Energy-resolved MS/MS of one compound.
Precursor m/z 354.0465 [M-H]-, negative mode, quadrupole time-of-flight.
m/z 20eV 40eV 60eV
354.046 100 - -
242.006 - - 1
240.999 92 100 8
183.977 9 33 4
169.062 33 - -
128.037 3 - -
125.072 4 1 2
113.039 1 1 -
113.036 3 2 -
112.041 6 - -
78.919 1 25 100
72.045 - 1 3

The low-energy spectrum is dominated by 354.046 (C14H17BrN3O3-), the high-energy spectrum by 78.919 (Br-).
Fragments: 240.999 C9H10BrN2O-; 183.977 C7H7BrN-; 169.062 C7H9N2O3-; 78.919 Br-
Formula: C14H18BrN3O3
Name: N-[({[(4-bromo-3-methylphenyl)carbamoyl]methyl}carbamoyl)methyl]propanamide
Smiles: CCC(=O)NCC(=O)NCC(=O)Nc1ccc(Br)c(C)c1
